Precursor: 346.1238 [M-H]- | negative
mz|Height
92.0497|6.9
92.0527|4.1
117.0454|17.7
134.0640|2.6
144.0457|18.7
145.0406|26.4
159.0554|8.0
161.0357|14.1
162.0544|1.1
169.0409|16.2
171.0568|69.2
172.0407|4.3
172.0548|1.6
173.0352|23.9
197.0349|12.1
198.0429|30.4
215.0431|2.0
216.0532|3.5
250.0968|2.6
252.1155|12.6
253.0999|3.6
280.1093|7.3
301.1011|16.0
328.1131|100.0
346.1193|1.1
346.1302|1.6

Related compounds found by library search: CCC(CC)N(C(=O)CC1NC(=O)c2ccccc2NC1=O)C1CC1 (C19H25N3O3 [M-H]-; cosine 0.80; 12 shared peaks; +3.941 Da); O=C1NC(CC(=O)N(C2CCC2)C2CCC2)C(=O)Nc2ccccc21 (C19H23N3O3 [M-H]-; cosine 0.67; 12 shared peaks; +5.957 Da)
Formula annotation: C17H21N3O3S
Main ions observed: 328.1131 C17H18N3O2S-, 198.0429 C11H6N2O2-, 173.0352 C9H5N2O2-, 171.0568 C10H7N2O-, 145.0406 C8H5N2O-
Resolved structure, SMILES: CSC1CCN(C(=O)CC2NC(=O)c3ccccc3NC2=O)CC1
Instrument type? Bruker timsTOF Pro 2
CE: 40 eV
Collision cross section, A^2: 180.4
